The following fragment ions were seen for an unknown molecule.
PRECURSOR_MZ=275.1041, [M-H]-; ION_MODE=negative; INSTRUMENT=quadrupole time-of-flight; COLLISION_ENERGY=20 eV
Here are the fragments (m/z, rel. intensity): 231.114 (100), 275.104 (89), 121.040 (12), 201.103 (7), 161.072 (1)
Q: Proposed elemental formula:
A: C14H16N2O4
Q: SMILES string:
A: O=C(c1cccnc1)N1CC2COCCC2(C(=O)O)C1
